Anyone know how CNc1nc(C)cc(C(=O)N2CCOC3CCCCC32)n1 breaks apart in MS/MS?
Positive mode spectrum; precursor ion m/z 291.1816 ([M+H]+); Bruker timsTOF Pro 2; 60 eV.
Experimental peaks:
30-100% at m/z 81.046 / 95.061 [C5H7N2+] / 122.072 [C6H8N3+].
5-30% at m/z 68.050 [C4H6N+] / 78.035 [C5H4N+] / 80.050 [C5H6N+] / 124.088 [C6H10N3+] / 149.083 [C7H9N4+].
